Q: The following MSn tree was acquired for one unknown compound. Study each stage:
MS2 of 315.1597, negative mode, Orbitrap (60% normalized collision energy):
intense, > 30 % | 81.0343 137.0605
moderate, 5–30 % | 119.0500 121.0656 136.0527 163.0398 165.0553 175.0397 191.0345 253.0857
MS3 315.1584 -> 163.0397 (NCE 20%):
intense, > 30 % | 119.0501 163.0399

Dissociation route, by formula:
C19H23O4- -(C10H16O)-> C9H7O3-
- What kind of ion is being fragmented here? [M-H]-
- What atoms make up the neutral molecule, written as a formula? C19H24O4
- SMILES: CCC(C)C=C(C)C=CC(=O)Cc1cc(O)c(C)c(O)c1C=O
- What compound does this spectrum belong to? 6-[(3E,5E,7S)-5,7-dimethyl-2-oxonona-3,5-dienyl]-2,4-dihydroxy-3-methylbenzaldehyde
